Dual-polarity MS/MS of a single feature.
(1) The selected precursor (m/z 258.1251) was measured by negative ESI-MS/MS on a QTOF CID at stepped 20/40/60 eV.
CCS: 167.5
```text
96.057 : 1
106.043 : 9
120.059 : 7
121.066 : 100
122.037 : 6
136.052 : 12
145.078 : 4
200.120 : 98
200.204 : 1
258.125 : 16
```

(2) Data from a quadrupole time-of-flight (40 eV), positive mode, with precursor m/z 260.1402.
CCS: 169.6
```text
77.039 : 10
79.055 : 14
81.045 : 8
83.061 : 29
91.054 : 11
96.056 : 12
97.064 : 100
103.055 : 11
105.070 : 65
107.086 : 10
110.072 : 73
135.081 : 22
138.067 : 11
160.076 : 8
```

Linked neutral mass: 259.1324 from 258.1251 as [M-H]-; 259.1329 from 260.1402 as [M+H]+
Formula: C14H17N3O2
Fragments: from the [M+H]+ precursor, 135.081 C9H11O+; 110.072 C5H8N3+; 105.070 C8H9+; 83.061 C4H7N2+; 79.055 C6H7+
Smiles: O=C(COc1cc(C)cc(C)c1)Nc1cc(C)n[nH]1
